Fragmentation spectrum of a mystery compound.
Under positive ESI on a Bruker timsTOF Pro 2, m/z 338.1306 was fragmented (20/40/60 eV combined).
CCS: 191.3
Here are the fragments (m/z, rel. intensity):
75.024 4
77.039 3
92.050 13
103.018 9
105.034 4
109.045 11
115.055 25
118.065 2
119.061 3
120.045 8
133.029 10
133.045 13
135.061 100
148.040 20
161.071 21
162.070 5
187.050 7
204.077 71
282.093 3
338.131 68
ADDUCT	[M+H]+
DIAGNOSTIC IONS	109.045 = fluorobenzyl; 105.034 = benzoyl; 77.039 = phenyl
FORMULA	C19H16FN3O2
SMILES	Cc1nnc(-c2cccc(C(=O)NC3CCc4ccc(F)cc43)c2)o1
NAME	N-(6-fluoro-2,3-dihydro-1H-inden-1-yl)-3-(5-methyl-1,3,4-oxadiazol-2-yl)benzamide
